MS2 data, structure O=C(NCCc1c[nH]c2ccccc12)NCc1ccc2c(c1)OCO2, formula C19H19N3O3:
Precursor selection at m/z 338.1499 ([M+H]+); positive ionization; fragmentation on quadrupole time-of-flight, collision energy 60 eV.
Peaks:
strong (>30%): 77.039 [C6H5+] 135.044 [C8H7O2+] 143.073 [C10H9N+] 144.081 [C10H10N+]
medium (5-30%): 79.054 [C6H7+] 91.055 [C7H7+] 105.034 [C7H5O+] 115.054 [C9H7+] 117.057 [C8H7N+] 117.070 127.055 [C10H7+]
weak (<5%): 132.081 [C9H10N+]
CCS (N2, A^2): 175.3
